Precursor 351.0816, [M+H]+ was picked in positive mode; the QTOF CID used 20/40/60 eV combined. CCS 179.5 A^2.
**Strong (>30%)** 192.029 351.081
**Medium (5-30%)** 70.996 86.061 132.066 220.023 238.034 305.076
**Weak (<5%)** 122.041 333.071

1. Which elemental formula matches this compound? C16H15FN2O4S
2. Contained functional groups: carboxylic acid, amide, benzene ring, morpholine, thiazole, aryl fluoride
3. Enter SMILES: O=C(O)C1COCCN1C(=O)Cc1csc(-c2cccc(F)c2)n1
